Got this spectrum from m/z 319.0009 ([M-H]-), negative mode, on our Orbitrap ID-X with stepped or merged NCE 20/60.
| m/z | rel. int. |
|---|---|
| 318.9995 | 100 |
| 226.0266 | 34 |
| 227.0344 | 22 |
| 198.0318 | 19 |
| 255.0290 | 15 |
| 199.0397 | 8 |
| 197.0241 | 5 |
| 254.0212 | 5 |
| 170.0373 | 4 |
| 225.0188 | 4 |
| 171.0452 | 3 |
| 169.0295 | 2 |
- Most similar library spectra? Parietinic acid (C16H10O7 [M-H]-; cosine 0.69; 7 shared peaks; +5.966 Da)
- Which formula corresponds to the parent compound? C15H9ClO6
- Major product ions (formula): 255.0290 C14H7O5-; 254.0212 C14H6O5-; 227.0344 C13H7O4-; 226.0266 C13H6O4-; 225.0188 C13H5O4-
- 2D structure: O=C1c2cc(CO)cc(O)c2C(=O)c2c1cc(O)c(Cl)c2O
